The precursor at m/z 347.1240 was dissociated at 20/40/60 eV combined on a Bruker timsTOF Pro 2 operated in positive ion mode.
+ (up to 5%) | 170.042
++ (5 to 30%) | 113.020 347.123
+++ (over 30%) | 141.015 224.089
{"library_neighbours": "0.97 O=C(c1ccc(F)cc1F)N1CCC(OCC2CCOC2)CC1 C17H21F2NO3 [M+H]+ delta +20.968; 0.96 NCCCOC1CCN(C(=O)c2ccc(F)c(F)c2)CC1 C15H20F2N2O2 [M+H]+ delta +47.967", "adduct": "[M+H]+", "formula": "C15H20F2N2O3S", "fragments": "224.089 C12H12F2NO+; 141.015 C7H3F2O+; 113.020 C6H3F2+", "name": "N-[1-(2,4-difluorobenzoyl)piperidin-4-yl]-N-methylethane-1-sulfonamide", "smiles": "CCS(=O)(=O)N(C)C1CCN(C(=O)c2ccc(F)cc2F)CC1"}
